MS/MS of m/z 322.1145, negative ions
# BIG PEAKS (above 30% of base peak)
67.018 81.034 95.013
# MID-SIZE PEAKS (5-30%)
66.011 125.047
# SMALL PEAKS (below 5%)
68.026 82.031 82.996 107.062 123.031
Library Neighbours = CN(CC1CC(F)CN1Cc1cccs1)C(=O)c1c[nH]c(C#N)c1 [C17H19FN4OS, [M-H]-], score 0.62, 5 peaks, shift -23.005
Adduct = [M-H]-
Neutral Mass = 323.1216
Candidate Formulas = C14H18FN5OS (+0.5 ppm), C8H20F3N5O3S (-6.6 ppm), C11H19ClF5N3 (+9.3 ppm); 42 CHNOPSFCl formulas within 10 ppm
Formula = C14H18FN5OS
Fragments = 95.013 C3HN3O-; 81.034 C5H5O-; 67.018 C4H3O-
Rdbe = 8
Smiles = c1csc(CN2CC(F)CC2CN(C)C(=O)c2nc[nH]n2)c1
Instrument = Bruker timsTOF Pro 2
Collision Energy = 60 eV
Ccs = 174.8
